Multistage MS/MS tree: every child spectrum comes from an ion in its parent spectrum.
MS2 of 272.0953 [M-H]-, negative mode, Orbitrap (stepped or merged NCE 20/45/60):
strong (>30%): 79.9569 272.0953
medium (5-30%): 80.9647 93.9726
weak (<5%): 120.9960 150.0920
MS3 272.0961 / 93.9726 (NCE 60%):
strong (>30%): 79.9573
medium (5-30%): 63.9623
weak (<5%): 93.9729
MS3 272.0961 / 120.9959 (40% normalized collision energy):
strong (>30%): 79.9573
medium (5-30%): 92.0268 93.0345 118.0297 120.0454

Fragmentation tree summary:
C12H18NO4S-, minus C11H16NO gives CH2O3S-
C12H18NO4S-, minus C9H13NO gives C3H5O3S-
- Molecular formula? C12H19NO4S
- Deduced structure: CCN(CCCS(=O)(=O)O)c1cccc(OC)c1
